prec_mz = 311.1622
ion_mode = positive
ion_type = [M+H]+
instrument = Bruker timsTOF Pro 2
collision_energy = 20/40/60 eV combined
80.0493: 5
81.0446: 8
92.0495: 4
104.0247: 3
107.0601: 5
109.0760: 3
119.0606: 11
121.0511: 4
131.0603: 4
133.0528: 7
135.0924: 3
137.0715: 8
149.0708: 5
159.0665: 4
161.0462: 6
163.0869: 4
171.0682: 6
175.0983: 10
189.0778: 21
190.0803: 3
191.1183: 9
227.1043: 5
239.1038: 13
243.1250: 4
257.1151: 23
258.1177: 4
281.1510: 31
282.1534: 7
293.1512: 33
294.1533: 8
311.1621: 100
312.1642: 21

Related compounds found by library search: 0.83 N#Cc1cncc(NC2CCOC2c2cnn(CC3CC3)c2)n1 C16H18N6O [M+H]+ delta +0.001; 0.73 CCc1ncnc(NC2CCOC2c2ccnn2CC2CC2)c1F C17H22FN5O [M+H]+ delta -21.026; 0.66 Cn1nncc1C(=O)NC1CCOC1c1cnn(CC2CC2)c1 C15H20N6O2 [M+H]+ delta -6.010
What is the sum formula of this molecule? C16H18N6O
Which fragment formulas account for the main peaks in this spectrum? 293.1512 C16H17N6+, 281.1510 C15H17N6+, 257.1151 C12H13N6O+
Tentative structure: N#Cc1cnc(NC2CCOC2c2cnn(CC3CC3)c2)cn1
